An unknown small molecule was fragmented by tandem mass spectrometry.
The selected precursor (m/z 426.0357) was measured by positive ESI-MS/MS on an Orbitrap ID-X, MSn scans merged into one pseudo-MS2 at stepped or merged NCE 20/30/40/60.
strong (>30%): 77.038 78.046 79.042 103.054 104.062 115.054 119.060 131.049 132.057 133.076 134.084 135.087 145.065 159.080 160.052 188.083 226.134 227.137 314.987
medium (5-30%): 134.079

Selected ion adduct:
[M+H]+
Formula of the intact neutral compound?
C18H17FINO2
Proposed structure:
C#CCOc1c(I)cc(CNc2ccc(F)cc2)cc1OCC
Which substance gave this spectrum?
N-[3-ethoxy-5-iodo-4-(2-propynyloxy)benzyl]-N-(4-fluorophenyl)amine
